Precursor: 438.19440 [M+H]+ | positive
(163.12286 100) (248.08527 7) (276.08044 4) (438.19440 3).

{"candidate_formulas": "C20H33F2NO3S2 (+0.3 ppm), C15H25F6N5O3 (+2.2 ppm), C23H27N5O2S (-3.3 ppm), C13H30F3N7O2S2 (+3.8 ppm); 77 CHNOPSFCl formulas within 5 ppm", "formula": "C23H27N5O2S", "fragments": "276.08044 C13H14N3O2S+, 248.08527 C12H14N3OS+, 163.12286 C10H15N2+", "smiles": "O=C(Nc1cccc(N2CCCC2)c1)C(CCC)NC(=O)c1cnc2snc(C)c2c1", "instrument": "Orbitrap ID-X", "collision_energy": "NCE 15%"}
